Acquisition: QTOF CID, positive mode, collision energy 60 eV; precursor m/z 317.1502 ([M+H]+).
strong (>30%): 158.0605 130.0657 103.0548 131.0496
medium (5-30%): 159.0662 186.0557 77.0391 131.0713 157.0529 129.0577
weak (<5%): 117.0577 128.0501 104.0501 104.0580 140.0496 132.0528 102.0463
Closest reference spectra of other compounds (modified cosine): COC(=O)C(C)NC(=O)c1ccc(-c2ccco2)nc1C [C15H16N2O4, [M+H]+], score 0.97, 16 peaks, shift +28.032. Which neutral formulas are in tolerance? C17H20N2O4 (+1.9 ppm), C12H21ClN6O2 (+4.7 ppm), C9H25ClN6O2S (-6.0 ppm); 46 CHNOPSFCl formulas within 10 ppm. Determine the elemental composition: C17H20N2O4. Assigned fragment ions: 186.0557 C11H8NO2+, 158.0605 C10H8NO+, 130.0657 C9H8N+. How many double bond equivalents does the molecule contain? 9. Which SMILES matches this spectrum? CCC(C)(NC(=O)c1ccc(-c2ccco2)nc1C)C(=O)OC.
